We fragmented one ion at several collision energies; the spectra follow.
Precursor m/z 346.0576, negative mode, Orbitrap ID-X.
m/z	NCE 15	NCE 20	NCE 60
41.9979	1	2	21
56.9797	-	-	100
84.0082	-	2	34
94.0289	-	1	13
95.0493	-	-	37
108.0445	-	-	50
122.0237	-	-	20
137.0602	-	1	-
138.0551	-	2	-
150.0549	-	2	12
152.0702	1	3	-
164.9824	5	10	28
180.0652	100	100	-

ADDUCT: [M-H]-
FRAGMENTS: 164.9824 C8H5S2-, 150.0549 C8H8NO2-, 122.0237 C6H4NO2-, 108.0445 C6H6NO-, 95.0493 C6H7O-, 94.0289 C5H4NO-, 84.0082 C3H2NO2-, 41.9979 CNO-
FORMULA: C17H17NO3S2
SMILES: Cc1cc(C(=O)NCC(O)c2ccc(-c3cccs3)s2)c(C)o1
NAME: N-(2-{[2,2'-bithiophene]-5-yl}-2-hydroxyethyl)-2,5-dimethylfuran-3-carboxamide
